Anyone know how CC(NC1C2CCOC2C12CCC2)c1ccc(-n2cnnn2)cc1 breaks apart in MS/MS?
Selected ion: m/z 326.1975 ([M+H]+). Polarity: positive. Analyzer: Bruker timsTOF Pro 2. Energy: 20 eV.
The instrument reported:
128.050 18
137.097 6 C9H13O+
145.077 100
154.124 6 C9H16NO+
191.156 3
326.195 4
CCS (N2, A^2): 185.4
